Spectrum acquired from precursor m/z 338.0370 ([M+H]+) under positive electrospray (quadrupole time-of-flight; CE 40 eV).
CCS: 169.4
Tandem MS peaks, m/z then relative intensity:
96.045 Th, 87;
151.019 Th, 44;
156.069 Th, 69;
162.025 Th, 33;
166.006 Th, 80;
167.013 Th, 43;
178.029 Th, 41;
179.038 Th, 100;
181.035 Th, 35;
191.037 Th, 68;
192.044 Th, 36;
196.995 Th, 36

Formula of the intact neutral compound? C14H12ClN3O3S
Structural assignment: Cc1cc(CS(=O)(=O)c2nccn2-c2cccc(Cl)c2)no1
